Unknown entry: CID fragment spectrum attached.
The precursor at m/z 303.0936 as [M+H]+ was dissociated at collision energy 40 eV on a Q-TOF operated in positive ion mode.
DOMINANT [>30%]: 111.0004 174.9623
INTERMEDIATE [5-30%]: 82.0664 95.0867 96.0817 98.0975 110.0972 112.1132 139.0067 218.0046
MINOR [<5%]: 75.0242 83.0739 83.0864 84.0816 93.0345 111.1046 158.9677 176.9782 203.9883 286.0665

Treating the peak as [M+H]+ leaves a neutral of 303.0936 - 1.0073 = 302.0863 Da.
Mass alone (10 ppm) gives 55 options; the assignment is C13H19ClN2O2S, error +2.5 ppm, RDBE 5.
Interpreting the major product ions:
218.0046 C8H9ClNO2S+, loss of C5H11N
174.9623 C6H4ClO2S+, loss of C7H16N2
111.0004 C4H3N2S+, loss of C9H17ClO2
110.0972 C7H12N+, loss of C6H8ClNO2S
98.0975 C6H12N+, loss of C7H8ClNO2S
These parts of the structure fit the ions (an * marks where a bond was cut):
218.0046 *CCN(*)S(=O)(=O)c1ccccc1Cl
174.9623 *S(=O)(=O)c1ccccc1Cl
110.0972 *CC1C(C)CCCN1*
With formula C13H19ClN2O2S, the structure that explains the spectrum is CC1CCCN(S(=O)(=O)c2ccccc2Cl)C1CN.
